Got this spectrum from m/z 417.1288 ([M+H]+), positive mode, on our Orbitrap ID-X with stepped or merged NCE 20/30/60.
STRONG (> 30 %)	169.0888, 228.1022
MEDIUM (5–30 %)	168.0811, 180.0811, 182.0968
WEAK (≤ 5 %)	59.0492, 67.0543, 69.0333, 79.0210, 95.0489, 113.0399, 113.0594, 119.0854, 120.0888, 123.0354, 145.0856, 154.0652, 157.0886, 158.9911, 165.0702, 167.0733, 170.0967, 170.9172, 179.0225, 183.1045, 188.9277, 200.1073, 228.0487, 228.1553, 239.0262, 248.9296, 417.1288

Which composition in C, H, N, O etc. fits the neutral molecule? C21H21FN2O4S. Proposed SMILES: CN(C1CCc2c(c3ccccc3n2CC(=O)O)C1)S(=O)(=O)c1ccc(F)cc1.
